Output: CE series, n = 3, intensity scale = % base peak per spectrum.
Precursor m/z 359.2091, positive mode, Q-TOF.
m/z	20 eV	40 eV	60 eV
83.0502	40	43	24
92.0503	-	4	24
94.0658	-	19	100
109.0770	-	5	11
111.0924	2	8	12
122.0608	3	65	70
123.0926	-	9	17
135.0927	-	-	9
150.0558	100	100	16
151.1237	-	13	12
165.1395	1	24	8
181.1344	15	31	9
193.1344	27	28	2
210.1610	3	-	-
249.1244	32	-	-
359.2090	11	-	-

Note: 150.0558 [C8H8NO2+] is the top peak at low CE, replaced by 94.0658 [C6H8N+] once the energy is high.
- By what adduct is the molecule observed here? [M+H]+
- Assign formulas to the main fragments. 249.1244 C13H17N2O3+; 193.1344 C11H17N2O+; 181.1344 C10H17N2O+; 165.1395 C10H17N2+; 151.1237 C9H15N2+; 150.0558 C8H8NO2+; 123.0926 C7H11N2+; 122.0608 C7H8NO+
- Molecular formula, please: C19H26N4O3
- Output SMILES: Cc1ccn(CC(=O)NCC2CCOC2c2c(C)nn(C)c2C)c(=O)c1
